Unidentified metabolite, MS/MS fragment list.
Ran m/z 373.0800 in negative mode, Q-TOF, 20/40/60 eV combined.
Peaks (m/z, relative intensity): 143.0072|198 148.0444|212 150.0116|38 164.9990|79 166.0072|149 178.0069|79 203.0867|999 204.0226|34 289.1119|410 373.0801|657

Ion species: [M-H]-
Anyone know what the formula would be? C16H20ClFN2O3S
Inferred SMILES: O=C(Cc1c(F)cccc1Cl)N1CC(S(=O)(=O)NC2CCCC2)C1
